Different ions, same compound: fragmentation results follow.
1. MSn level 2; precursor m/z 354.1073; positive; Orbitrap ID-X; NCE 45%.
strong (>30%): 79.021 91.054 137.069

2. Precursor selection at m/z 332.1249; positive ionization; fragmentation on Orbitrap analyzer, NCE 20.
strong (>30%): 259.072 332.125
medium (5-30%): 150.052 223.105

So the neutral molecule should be 331.1181 from 354.1073 as [M+Na]+, 331.1176 from 332.1249 as [M+H]+.
1. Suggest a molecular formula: C11H20F3N3O3S
2. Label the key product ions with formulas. from the [M+Na]+ precursor, 137.069 C5H10N2NaO+
3. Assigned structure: CCNC(=O)CN1CC(C(F)(F)F)C(S(=O)(=O)N(C)C)C1
